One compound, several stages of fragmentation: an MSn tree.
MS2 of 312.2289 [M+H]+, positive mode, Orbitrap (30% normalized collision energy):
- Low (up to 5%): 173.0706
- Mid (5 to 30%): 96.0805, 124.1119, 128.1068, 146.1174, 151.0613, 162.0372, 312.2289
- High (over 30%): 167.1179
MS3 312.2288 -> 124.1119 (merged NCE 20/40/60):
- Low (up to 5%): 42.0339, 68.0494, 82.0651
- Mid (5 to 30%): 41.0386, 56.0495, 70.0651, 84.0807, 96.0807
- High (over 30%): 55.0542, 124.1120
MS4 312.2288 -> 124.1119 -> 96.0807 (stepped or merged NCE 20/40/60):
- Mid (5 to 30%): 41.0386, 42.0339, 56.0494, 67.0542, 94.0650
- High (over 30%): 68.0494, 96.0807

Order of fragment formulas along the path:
C16H30N3O3+ -(C8H16N2O3)-> C8H14N+ -(C2H4)-> C6H10N+
- What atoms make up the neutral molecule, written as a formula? C16H29N3O3
- Write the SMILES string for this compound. COCC1(O)CCN(C(=O)NC2CCN(C3CC3)CC2)CC1
